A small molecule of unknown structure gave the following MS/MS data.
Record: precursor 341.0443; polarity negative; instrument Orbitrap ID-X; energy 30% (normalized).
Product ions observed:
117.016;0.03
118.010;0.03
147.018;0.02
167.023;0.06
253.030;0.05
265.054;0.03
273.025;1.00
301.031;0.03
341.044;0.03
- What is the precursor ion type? [M-H]-
- What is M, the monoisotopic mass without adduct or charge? 342.0507
- Any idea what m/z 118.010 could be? C4H2F2NO-
- What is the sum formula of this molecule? C11H11ClF4N4O2
- How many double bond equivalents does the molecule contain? 6
- Output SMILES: Cc1c(Cl)c(C(=O)N2N=C(C(F)F)CC2(O)C(F)F)nn1C
